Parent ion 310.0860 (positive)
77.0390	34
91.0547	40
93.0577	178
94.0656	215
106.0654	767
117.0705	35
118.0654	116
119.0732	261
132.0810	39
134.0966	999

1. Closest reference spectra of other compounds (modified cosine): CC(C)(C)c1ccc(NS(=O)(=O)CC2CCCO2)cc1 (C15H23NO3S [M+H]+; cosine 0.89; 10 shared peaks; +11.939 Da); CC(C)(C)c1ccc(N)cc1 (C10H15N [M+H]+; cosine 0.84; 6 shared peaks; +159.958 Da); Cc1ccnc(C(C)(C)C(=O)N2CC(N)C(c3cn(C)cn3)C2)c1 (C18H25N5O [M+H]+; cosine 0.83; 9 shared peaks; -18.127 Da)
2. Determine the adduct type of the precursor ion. [M+H]+
3. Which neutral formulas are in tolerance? C13H15N3O4S (+1.3 ppm), C12H20ClNO4S (-4.6 ppm), C13H16ClN5S (-9.0 ppm); 57 CHNOPSFCl formulas within 10 ppm
4. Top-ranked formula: C13H15N3O4S
5. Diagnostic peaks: 77.0390 = phenyl
6. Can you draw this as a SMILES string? CC(C)(C(=O)O)c1ccc(NS(=O)(=O)c2cnc[nH]2)cc1
7. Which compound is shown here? 2-[4-(1H-imidazole-4-sulfonamido)phenyl]-2-methylpropanoic acid
8. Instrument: Bruker timsTOF Pro 2
9. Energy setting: 60 eV
10. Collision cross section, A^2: 166.4
